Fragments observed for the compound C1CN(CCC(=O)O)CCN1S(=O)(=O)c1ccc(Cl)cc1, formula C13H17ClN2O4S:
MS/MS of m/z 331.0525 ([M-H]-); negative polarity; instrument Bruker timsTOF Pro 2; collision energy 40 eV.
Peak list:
174.9626=100, 189.9735=50, 259.0312=47, 111.0009=34, 140.0299=6, 126.0100=3
63.9625=3
